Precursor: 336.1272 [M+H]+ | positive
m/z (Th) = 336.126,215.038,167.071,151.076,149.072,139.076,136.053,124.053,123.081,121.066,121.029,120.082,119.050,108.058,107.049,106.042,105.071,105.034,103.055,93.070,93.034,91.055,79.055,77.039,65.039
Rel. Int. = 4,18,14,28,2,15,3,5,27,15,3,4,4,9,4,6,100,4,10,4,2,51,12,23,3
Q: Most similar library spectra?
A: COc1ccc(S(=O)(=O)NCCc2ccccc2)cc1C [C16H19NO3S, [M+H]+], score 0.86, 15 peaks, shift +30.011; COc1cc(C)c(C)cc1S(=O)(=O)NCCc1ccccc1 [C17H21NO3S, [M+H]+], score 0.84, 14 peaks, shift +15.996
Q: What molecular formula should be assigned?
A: C17H21NO4S
Q: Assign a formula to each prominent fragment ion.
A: 215.038 C9H11O4S+; 151.076 C9H11O2+; 139.076 C8H11O2+; 123.081 C8H11O+; 121.066 C8H9O+; 105.071 C8H9+; 91.055 C7H7+; 77.039 C6H5+
Q: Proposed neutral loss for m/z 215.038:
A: C8H11N
Q: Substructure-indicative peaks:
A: 91.055 = benzyl/tropylium, 77.039 = phenyl
Q: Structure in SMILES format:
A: COc1cc(S(=O)(=O)NCCc2ccccc2)c(OC)cc1C
Q: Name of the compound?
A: 2,5-dimethoxy-4-methyl-N-(2-phenylethyl)benzene-1-sulfonamide
Q: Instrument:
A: Bruker timsTOF Pro 2
Q: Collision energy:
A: 20/40/60 eV combined
Q: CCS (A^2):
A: 175.6
